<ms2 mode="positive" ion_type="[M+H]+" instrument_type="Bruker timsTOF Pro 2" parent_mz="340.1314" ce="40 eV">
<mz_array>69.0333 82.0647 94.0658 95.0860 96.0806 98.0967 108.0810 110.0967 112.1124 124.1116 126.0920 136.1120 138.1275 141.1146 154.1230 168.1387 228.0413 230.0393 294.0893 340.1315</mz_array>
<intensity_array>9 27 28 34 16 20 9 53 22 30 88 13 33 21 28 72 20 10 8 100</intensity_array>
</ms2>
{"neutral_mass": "339.1237", "formula": "C17H22ClNO4", "rdbe": "7", "groups": "carboxylic acid; tertiary amine; benzene ring; pyrrolidine; aryl chloride", "smiles": "CC1(C)CN(CCOc2ccc(C(=O)O)cc2Cl)C2COCC21"}
